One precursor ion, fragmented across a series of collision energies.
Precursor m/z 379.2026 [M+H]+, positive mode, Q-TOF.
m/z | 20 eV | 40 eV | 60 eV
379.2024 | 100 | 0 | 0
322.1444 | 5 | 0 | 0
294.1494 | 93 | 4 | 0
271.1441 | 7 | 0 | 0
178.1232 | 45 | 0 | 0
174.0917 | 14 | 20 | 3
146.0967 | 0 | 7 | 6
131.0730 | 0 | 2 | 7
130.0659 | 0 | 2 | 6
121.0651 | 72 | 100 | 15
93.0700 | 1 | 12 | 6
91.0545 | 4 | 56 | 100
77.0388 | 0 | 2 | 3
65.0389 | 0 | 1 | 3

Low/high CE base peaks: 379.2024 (C23H27N2O3+) / 91.0545 (C7H7+).
1. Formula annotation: C23H26N2O3
2. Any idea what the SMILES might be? CCOc1cccc2[nH]cc(CC(=O)N(Cc3ccccc3OC)C3CC3)c12
